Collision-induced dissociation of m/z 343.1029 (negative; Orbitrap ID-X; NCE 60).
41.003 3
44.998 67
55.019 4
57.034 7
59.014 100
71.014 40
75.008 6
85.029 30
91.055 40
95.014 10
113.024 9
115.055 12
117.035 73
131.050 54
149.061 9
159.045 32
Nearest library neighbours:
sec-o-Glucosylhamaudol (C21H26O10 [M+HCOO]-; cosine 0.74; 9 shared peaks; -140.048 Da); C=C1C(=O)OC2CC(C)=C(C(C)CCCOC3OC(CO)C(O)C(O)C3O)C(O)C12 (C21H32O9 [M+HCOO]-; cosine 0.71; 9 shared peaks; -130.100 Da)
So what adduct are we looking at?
[M+HCOO]-
Exact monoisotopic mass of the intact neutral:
298.1053
Formula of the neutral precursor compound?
C14H18O7
Fragment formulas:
117.035 C8H5O-; 59.014 C2H3O2-; 44.998 CHO2-
What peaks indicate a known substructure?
113.024 = hexuronic-acid or hexose ring fragment, 59.014 = acetate or sugar cross-ring ion
Predicted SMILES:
O=C(Cc1ccccc1)OC1C(O)OC(CO)C(O)C1O
